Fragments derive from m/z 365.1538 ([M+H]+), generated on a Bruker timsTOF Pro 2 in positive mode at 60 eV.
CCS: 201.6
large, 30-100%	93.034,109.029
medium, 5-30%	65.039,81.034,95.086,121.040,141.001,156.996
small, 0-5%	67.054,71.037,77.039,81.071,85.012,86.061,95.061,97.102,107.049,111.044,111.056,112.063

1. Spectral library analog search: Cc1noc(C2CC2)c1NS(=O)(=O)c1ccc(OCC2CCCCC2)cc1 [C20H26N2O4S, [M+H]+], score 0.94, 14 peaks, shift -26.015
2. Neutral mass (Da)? 364.1457
3. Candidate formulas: C18H24N2O4S (+2.3 ppm), C17H29ClO4S (-2.7 ppm), C9H23F2N6O5P (+8.1 ppm), C17H23F3O5 (-8.9 ppm); 89 CHNOPSFCl formulas within 10 ppm
4. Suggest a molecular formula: C18H24N2O4S
5. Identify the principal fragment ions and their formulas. 156.996 C6H5O3S+; 141.001 C6H5O2S+; 93.034 C6H5O+; 81.034 C5H5O+; 65.039 C5H5+
6. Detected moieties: sulfonamide, benzene ring
7. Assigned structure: Cc1noc(NS(=O)(=O)c2ccc(OCC3CCCCC3)cc2)c1C
